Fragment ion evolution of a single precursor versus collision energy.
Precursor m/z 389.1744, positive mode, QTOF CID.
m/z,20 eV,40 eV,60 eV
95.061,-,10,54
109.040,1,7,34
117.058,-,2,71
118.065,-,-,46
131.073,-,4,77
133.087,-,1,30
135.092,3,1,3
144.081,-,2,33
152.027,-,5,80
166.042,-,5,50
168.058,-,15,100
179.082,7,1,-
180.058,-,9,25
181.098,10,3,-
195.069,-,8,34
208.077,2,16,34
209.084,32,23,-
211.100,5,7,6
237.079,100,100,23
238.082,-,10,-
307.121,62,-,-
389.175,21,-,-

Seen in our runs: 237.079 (C12H14ClN2O+) tops the low-energy scan, 168.058 (C9H11ClN+) tops the high-energy scan.
Adduct	[M+H]+
Fragments	307.121 C16H20ClN2O2+; 237.079 C12H14ClN2O+; 209.084 C11H14ClN2+; 195.069 C10H12ClN2+; 180.058 C10H11ClN+; 168.058 C9H11ClN+; 166.042 C9H9ClN+; 152.027 C8H7ClN+
Formula	C20H25ClN4O2
Smiles	Cc1ccc(Cl)cc1N1CCN(C(=O)C2CCOC2c2cnn(C)c2)CC1
